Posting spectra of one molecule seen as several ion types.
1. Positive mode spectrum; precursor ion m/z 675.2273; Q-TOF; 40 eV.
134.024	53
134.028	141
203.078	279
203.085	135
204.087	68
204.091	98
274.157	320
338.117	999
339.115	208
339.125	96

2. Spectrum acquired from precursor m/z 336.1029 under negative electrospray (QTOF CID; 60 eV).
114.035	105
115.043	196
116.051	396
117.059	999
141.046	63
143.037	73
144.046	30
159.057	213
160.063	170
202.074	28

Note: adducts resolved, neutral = 337.1100 from 675.2273 as [2M+H]+; 337.1102 from 336.1029 as [M-H]-.
1. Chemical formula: C15H19N3O4S
2. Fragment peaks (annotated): from the [M-H]- precursor, 159.057 C9H7N2O-; 141.046 C9H5N2-; 117.059 C8H7N-; 116.051 C8H6N-; 115.043 C8H5N-
3. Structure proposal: O=C1CC(c2ccc(NS(=O)(=O)N3CCCC3)cc2)CC(=O)N1
